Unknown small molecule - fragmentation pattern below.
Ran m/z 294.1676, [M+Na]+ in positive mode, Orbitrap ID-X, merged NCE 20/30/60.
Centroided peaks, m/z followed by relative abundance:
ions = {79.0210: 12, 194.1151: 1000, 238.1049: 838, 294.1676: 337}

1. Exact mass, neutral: 271.1784
2. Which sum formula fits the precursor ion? C14H25NNaO4+
3. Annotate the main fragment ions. 238.1049 C10H17NNaO4+, 194.1151 C9H17NNaO2+
4. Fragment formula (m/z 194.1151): C9H17NNaO2+
5. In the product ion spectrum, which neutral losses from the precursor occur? C4H8 (butene) to 238.1049; C5H8O2 (a Boc group, as isobutene + CO2) to 194.1151
6. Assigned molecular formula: C14H25NO4
7. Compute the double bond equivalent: 3
8. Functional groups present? ester; carbamate
9. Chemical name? trans-Ethyl 2-((tert-butoxycarbonyl)amino)cyclohexanecarboxylate
10. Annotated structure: CCOC(=O)C1CCCCC1NC(=O)OC(C)(C)C
